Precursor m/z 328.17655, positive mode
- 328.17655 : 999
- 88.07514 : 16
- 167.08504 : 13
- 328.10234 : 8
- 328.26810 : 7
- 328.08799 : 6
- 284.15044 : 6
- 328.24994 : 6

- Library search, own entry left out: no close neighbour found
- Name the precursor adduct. [M+H]+
- Formulas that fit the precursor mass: C17H29NOS2 (+0.7 ppm), C17H21N5O2 (-0.8 ppm), C14H25ClF3N3 (+1.1 ppm), C12H21F4N5O (+3.2 ppm), C11H27Cl2N7 (-3.7 ppm); 14 CHNOPSFCl formulas within 5 ppm
- Formula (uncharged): C17H21N5O2
- List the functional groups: alcohol, benzene ring, pyrimidine
- Proposed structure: Cc1cccc(-c2nc3nc(C)cc(N(CCO)CCO)n3n2)c1
- What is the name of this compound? 2-[(2-HYDROXYETHYL)[5-METHYL-2-(3-METHYLPHENYL)-[1,2,4]TRIAZOLO[1,5-A]PYRIMIDIN-7-YL]AMINO]ETHAN-1-OL
- Instrument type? Orbitrap ID-X
- Collision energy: 20% (normalized)
